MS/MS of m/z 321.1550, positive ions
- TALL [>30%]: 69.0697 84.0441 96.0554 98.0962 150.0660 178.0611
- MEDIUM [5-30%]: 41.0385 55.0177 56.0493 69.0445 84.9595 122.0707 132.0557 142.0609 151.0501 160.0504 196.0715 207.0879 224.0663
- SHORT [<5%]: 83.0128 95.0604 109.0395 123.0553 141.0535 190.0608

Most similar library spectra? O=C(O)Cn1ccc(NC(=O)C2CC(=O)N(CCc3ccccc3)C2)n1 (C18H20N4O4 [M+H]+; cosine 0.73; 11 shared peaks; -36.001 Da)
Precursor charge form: [M+H]+
Suggest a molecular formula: C15H20N4O4
Annotate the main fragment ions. 196.0715 C8H10N3O3+; 178.0611 C8H8N3O2+; 150.0660 C7H8N3O+; 142.0609 C5H8N3O2+; 98.0962 C6H12N+; 96.0554 C4H6N3+; 84.0441 C4H6NO+; 69.0697 C5H9+
Which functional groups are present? carboxylic acid, amide, lactam, pyrazole
What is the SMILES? O=C(O)Cn1cc(NC(=O)C2CC(=O)N(C3CCCC3)C2)cn1
Instrument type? Orbitrap ID-X
Energy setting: NCE 60%
